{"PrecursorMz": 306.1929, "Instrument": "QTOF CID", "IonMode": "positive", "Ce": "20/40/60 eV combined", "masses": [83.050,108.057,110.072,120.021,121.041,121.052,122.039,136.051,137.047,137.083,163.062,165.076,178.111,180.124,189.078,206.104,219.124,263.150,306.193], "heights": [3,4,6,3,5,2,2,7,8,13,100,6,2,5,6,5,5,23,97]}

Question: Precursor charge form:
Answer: [M+H]+
Question: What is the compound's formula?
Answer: C15H23N5O2
Question: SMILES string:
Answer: CC1CC(C(=O)Nc2cnc(N3CCNCC3)nc2)C(C)O1
Question: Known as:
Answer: 2,5-dimethyl-N-[2-(piperazin-1-yl)pyrimidin-5-yl]oxolane-3-carboxamide
